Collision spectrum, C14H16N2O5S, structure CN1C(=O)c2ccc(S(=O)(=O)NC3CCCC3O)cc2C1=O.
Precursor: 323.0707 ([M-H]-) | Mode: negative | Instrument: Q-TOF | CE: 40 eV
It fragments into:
- mz:96.0451 int:6
- mz:149.0621 int:20
- mz:160.0409 int:30
- mz:173.0672 int:7
- mz:175.0516 int:100
- mz:176.0336 int:87
- mz:201.0668 int:6
- mz:203.0855 int:6
- mz:231.1125 int:6
- mz:239.0129 int:10
- mz:257.0919 int:7
- mz:259.1095 int:6
Collision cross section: 173.0
